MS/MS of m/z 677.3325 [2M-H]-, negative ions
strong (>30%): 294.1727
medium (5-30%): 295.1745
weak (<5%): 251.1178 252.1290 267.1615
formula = C18H21N5O2
fragments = 294.1727 C17H20N5-
name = 1-(propan-2-yl)-6-[2-(1-propyl-1H-pyrazol-5-yl)ethenyl]-1H-pyrazolo[3,4-b]pyridine-4-carboxylic acid
smiles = CCCn1nccc1C=Cc1cc(C(=O)O)c2cnn(C(C)C)c2n1
instrument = Bruker timsTOF Pro 2
collision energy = 60 eV
ccs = 267.4
